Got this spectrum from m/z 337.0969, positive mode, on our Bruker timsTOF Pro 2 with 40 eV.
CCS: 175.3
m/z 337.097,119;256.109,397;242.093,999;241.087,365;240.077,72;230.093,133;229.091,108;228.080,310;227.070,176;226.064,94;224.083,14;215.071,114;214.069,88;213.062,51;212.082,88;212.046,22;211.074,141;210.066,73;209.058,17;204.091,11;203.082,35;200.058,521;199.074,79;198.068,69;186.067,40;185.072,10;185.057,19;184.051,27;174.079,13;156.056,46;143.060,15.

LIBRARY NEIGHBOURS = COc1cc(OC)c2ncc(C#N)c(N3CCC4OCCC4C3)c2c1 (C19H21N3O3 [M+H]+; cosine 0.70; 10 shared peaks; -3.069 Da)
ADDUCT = [M+H]+
CANDIDATE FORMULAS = C13H14FN6O2P (-1.1 ppm), C14H16N4O4S (+1.2 ppm), C12H21ClF3O3P (+8.1 ppm), C8H16ClF3N6O3 (-8.4 ppm), C16H20ClF3S (-9.0 ppm); 94 CHNOPSFCl formulas within 10 ppm
FORMULA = C14H16N4O4S
FRAGMENTS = 256.109 C14H14N3O2+, 242.093 C13H12N3O2+, 200.058 C11H8N2O2+
RDBE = 9
GROUPS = methoxy; nitrile; sulfonamide; benzene ring; pyridine
NAME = 2-[(3-cyano-6,8-dimethoxyquinolin-4-yl)amino]ethane-1-sulfonamide
SMILES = COc1cc(OC)c2ncc(C#N)c(NCCS(N)(=O)=O)c2c1
